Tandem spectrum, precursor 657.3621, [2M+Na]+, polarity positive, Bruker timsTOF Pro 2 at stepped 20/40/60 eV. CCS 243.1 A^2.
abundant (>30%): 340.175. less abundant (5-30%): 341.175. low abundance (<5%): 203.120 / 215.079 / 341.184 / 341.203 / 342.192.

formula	C16H23N5O2
fragments	340.175 C16H23N5NaO2+
